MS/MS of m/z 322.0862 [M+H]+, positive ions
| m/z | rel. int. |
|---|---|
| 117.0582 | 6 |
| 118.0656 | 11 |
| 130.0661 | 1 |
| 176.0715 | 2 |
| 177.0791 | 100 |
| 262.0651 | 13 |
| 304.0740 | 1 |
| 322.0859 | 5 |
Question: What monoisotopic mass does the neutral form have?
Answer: 321.0783
Question: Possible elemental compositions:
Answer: C14H15N3O4S (+1.9 ppm), C16H17Cl2N3 (-3.2 ppm), C15H16FN3S2 (+6.1 ppm), C8H15ClF3N5O3 (-8.2 ppm); 71 CHNOPSFCl formulas within 10 ppm
Question: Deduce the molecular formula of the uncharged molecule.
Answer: C14H15N3O4S
Question: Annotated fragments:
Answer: 262.0651 C12H12N3O2S+, 177.0791 C10H11NO2+, 118.0656 C8H8N+
Question: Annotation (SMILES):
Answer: Cn1ccc(S(=O)(=O)N2CC(CC(=O)O)c3ccccc32)n1
Question: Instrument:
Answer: Bruker timsTOF Pro 2
Question: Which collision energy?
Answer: 20 eV
Question: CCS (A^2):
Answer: 164.9
